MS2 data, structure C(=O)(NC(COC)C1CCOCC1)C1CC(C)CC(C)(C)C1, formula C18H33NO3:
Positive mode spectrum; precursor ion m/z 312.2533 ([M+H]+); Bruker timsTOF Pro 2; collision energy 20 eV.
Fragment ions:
- TALL (over 30%): 125.133 [C9H17+], 160.134 [C8H18NO2+], 280.228 [C17H30NO2+], 312.254 [C18H34NO3+]
- SHORT (up to 5%): 69.070 [C5H9+], 83.086 [C6H11+], 153.127 [C10H17O+]
